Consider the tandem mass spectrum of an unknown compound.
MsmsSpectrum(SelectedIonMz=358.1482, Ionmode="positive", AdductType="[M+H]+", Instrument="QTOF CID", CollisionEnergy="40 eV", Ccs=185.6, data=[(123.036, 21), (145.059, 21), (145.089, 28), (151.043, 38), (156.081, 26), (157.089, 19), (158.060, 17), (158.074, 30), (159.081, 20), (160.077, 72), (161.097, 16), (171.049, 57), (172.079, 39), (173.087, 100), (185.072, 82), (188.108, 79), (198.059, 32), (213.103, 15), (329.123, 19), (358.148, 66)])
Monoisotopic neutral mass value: 357.1401. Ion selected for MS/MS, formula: C18H18F2N5O+. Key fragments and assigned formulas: 198.059 C7H6F2N5+; 188.108 C12H14NO+; 171.049 C6H5F2N4+; 160.077 C10H10NO+; 156.081 C11H10N+. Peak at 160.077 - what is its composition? C10H10NO+. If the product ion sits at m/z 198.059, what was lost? C11H12O. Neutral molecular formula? C18H17F2N5O. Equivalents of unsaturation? 12. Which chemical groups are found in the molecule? methoxy; aniline nitrogen; benzene ring. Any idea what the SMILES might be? COc1ccc2c(c1)C1(CC1)CN(c1ccc3nnc(C(F)F)n3n1)C2.
